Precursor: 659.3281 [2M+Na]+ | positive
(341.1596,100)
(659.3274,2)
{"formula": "C16H22N4O3", "fragments": "341.1596 C16H22N4NaO3+", "instrument": "Bruker timsTOF Pro 2", "collision_energy": "20/40/60 eV combined", "ccs": "259.2"}
